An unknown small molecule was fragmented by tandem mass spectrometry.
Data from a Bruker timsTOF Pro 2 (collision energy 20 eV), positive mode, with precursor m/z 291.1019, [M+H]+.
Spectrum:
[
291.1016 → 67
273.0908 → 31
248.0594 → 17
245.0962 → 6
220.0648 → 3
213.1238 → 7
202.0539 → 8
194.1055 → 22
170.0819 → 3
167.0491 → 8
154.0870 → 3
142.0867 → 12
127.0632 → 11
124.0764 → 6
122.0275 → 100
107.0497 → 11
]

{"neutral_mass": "290.0936", "precursor_ion": "C11H19N2O5S+", "fragments": "273.0908 C11H17N2O4S+; 248.0594 C9H14NO5S+; 194.1055 C10H14N2O2+; 142.0867 C7H12NO2+; 122.0275 C3H8NO2S+", "neutral_losses": "H2O (water) to 273.0908", "formula": "C11H18N2O5S", "rdbe": "4", "groups": "carboxylic acid, amide, sulfonamide, pyrrolidine", "smiles": "CN(CC(=O)N1C2CCC1C(C(=O)O)C2)S(C)(=O)=O", "name": "7-[2-(N-methylmethanesulfonamido)acetyl]-7-azabicyclo[2.2.1]heptane-2-carboxylic acid"}
